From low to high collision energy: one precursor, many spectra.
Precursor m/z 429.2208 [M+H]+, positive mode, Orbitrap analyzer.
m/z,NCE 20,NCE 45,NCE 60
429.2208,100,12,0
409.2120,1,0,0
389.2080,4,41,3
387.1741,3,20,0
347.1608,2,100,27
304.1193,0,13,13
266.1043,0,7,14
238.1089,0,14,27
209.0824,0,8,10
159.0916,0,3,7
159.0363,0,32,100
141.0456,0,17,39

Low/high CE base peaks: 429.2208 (C22H27F2N6O+) / 159.0363 (C6H5F2N2O+).
1. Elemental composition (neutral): C22H26F2N6O
2. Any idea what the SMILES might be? CC(C)n1c(N2CC3CN(C(=O)c4cn(C)nc4C(F)F)CC3C2)nc2ccccc21
